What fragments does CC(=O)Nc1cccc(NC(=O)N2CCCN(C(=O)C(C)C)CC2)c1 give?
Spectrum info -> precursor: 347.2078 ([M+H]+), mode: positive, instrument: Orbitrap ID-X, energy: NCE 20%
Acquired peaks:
101.1070 32
127.0863 57
145.0861 9
171.1491 100
177.0656 10
215.1391 10
277.1670 9
347.2074 11
